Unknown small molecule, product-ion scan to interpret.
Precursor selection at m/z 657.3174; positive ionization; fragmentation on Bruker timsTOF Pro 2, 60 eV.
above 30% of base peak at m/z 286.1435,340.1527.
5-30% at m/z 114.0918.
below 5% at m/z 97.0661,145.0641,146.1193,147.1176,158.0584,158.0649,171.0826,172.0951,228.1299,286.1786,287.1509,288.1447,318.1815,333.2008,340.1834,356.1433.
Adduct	[2M+Na]+
Formula	C18H23NO4
Smiles	c12ccccc1oc(C)c2CC(=O)N1CC(OC)CC1COC
